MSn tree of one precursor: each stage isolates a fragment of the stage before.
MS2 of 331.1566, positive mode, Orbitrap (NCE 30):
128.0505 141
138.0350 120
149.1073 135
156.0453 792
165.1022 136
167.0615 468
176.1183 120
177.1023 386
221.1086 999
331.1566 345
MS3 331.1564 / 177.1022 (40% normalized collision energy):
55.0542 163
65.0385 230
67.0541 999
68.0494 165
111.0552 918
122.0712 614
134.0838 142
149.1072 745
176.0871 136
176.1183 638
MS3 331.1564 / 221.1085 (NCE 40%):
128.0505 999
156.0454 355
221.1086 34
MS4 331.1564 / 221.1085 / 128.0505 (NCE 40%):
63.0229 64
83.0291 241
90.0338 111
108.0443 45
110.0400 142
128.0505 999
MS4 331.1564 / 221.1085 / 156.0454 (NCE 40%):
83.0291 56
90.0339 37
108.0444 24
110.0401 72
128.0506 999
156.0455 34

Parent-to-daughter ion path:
C17H20FN4O2+, minus C7H7FN2O gives C10H13N2O+
C17H20FN4O2+, minus C5H6N2O gives C12H14FN2O+, minus C2H8FN gives C10H6NO+
adduct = [M+H]+
formula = C17H19FN4O2
smiles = Cc1ccc(OCC2CCN(C(=O)c3cc(C)c(F)cn3)C2)nn1
